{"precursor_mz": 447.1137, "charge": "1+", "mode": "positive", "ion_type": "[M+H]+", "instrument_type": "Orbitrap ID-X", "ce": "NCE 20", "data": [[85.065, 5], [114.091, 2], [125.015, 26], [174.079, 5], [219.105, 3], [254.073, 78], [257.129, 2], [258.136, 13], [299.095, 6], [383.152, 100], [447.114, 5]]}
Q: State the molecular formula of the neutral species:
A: C22H23ClN2O4S
Q: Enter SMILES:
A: O=C(Cn1cc(S(=O)(=O)Cc2ccccc2Cl)c2ccccc21)NCC1CCCO1
